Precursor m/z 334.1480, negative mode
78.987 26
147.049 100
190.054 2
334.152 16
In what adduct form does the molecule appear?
[M-H]-
Based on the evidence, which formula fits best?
C18H25NO3S
Annotated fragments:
147.049 C6H11O2S-, 78.987 CH3O2S-
Structural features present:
amide, sulfone, benzene ring
Resolved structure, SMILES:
CC1(NC(=O)CC2(CS(C)(=O)=O)CC2)CCc2ccccc2C1
Instrument:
Bruker timsTOF Pro 2
CE:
20 eV
CCS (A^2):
177.9
